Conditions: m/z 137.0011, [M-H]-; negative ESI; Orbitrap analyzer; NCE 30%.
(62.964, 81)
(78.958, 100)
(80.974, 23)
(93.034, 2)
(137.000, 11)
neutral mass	138.0082
candidate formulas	C4H7ClO3 (0.0 ppm), C3H7O4P (+1.3 ppm)
formula	C3H7O4P
rdbe	1
class	Organic phosphonic acids and derivatives / Organic phosphonic acids
groups	epoxide
smiles	CC1OC1P(=O)(O)O
name	Fosfomycin
main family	Streptomycetaceae
